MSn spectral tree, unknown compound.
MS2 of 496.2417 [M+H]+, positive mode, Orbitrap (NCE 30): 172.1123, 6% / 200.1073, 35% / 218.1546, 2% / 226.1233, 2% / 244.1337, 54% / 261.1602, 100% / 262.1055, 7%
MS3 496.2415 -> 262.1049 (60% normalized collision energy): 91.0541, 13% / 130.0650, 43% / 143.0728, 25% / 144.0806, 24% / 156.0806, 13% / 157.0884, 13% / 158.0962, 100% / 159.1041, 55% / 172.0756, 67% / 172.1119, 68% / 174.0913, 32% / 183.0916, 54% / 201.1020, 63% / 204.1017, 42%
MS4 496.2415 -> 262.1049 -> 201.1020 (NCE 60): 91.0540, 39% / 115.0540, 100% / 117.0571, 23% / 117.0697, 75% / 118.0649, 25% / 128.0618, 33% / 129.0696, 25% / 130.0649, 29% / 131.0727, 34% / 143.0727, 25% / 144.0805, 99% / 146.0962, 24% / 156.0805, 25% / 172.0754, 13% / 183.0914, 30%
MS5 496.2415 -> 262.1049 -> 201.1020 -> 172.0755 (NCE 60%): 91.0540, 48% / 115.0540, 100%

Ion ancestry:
C25H33F3N3O4+ -(C13H18N2O2)-> C12H15F3NO2+
Q: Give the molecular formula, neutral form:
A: C25H32F3N3O4
Q: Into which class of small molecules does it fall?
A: Indolecarboxylic acids and derivatives
Q: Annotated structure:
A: CC(Cc1cc2c(c(C(N)=O)c1)N(CCCO)CC2)NCCOc1ccccc1OCC(F)(F)F
Q: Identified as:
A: Silodosin
